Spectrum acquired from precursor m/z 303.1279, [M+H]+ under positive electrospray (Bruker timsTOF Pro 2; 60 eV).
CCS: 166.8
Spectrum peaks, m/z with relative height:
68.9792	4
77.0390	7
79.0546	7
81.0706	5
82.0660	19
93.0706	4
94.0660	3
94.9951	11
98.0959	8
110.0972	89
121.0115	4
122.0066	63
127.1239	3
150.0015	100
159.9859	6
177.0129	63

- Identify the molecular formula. C15H18N4OS
- Assign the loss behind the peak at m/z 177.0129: C7H14N2
- Any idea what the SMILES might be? O=C(c1c[nH]nc1-c1ccsc1)N1CCC2(CCCN2)C1
- Substance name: 7-[3-(thiophen-3-yl)-1H-pyrazole-4-carbonyl]-1,7-diazaspiro[4.4]nonane
